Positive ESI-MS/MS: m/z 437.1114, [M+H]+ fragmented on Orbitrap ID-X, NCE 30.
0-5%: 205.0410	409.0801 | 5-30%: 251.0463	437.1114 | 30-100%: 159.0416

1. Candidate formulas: C12H21N8O6PS (-0.3 ppm), C21H16F4N2O4 (-1.1 ppm), C12H18F5N6O4P (-1.4 ppm), C16H22F2N4O4S2 (-2.1 ppm), C16H25ClF3O6P (+2.7 ppm); 144 CHNOPSFCl formulas within 5 ppm
2. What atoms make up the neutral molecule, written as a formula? C21H16F4N2O4
3. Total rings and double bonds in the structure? 13
4. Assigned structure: CCOC(=O)c1nn(-c2ccc(F)cc2)c(=O)cc1OCc1cccc(C(F)(F)F)c1
